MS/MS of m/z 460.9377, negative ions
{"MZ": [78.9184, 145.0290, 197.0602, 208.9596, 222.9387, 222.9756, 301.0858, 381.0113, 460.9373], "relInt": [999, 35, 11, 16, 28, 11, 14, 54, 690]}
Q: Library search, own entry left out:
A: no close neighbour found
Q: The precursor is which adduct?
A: [M-H]-
Q: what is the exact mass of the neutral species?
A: 461.9466
Q: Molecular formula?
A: C20H16Br2O3
Q: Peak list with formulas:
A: 381.0113 C20H14BrO3-; 145.0290 C9H5O2-; 78.9184 Br-
Q: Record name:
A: Histone Acetyltransferase Inhibitor II
Q: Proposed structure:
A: O=C1C(=Cc2ccc(O)c(Br)c2)CCCC1=Cc1ccc(O)c(Br)c1
Q: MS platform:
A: Orbitrap ID-X
Q: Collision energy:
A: NCE 20/45/60 merged
